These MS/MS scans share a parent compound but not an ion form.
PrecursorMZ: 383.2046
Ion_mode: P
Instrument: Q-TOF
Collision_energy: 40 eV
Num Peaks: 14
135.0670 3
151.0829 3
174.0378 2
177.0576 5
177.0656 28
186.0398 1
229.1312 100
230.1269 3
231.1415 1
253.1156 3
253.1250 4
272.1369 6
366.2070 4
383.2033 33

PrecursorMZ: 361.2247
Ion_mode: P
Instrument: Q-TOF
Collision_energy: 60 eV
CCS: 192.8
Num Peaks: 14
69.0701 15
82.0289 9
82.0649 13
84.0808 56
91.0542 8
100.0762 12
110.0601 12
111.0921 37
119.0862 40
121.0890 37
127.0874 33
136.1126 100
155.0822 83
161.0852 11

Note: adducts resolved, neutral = 360.2154 from 383.2046 as [M+Na]+, 360.2174 from 361.2247 as [M+H]+.
Q: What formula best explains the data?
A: C19H28N4O3
Q: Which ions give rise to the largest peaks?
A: from the [M+H]+ precursor, 155.0822 C7H11N2O2+, 136.1126 C9H14N+, 121.0890 C8H11N+, 119.0862 C9H11+, 84.0808 C5H10N+
Q: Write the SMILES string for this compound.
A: Cc1cc(C)c(NC(=O)CN(C)C(=O)NC2CCCCNC2=O)c(C)c1
